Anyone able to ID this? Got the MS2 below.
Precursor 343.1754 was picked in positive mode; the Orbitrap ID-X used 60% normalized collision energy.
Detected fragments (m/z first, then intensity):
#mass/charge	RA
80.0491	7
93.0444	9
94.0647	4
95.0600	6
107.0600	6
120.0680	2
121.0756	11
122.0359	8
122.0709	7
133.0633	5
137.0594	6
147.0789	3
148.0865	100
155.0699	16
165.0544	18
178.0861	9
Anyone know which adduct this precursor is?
[M+H]+
What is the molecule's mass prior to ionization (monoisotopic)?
342.1692
Precursor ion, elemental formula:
C18H23N4O3+
Identify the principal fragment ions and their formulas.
165.0544 C9H9O3+, 148.0865 C8H10N3+, 121.0756 C7H9N2+
Give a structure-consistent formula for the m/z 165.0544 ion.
C9H9O3+
Loss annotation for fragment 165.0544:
C9H14N4
Candidate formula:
C18H22N4O3
Unsaturation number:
10
Which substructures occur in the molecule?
amide; methoxy; aniline nitrogen; benzene ring
Best-matching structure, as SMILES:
COc1cc(OC)cc(C(=O)N(C)C2CN(c3ccc(C)nn3)C2)c1
Name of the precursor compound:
3,5-dimethoxy-N-methyl-N-[1-(6-methylpyridazin-3-yl)azetidin-3-yl]benzamide
